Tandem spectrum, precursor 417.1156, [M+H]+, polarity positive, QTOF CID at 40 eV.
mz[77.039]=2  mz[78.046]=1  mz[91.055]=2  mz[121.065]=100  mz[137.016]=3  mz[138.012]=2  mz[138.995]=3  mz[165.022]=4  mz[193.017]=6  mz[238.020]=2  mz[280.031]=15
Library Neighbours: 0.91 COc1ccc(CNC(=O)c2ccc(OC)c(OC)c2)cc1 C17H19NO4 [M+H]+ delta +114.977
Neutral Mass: 416.1074
Formula: C20H21ClN4O2S
Smiles: CCn1c(SCC(=O)NCc2ccc(OC)cc2)nnc1-c1ccc(Cl)cc1
